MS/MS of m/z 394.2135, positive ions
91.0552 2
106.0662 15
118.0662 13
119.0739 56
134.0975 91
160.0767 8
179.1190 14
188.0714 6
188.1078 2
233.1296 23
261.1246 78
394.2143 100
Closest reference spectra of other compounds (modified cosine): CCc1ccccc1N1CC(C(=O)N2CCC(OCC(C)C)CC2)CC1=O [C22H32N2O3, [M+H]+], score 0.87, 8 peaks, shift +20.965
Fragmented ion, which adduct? [M+H]+
What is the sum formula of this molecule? C23H27N3O3
Major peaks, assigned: 261.1246 C14H17N2O3+, 233.1296 C13H17N2O2+, 179.1190 C10H15N2O+, 160.0767 C10H10NO+, 134.0975 C9H12N+, 119.0739 C8H9N+, 118.0662 C8H8N+, 106.0662 C7H8N+
Groups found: amide, lactam, benzene ring
Structure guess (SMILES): CCc1ccccc1N1CC(C(=O)Nc2ccc(CC(=O)N(C)C)cc2)CC1=O
Compound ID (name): N-{4-[(dimethylcarbamoyl)methyl]phenyl}-1-(2-ethylphenyl)-5-oxopyrrolidine-3-carboxamide
Instrument: Bruker timsTOF Pro 2
CE: stepped 20/40/60 eV
Collision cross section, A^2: 193.1
